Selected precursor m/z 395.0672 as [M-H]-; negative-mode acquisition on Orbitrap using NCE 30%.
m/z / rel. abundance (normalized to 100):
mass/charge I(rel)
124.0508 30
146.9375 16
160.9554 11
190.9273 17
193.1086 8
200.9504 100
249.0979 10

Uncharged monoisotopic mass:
396.0756
Molecular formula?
C17H18Cl2N4O3
Calculated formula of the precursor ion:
C17H17Cl2N4O3-
Double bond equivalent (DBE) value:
10
Elucidated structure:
CC(=O)Nc1cnn(C2CCN(C(=O)COc3ccc(Cl)cc3Cl)C2)c1
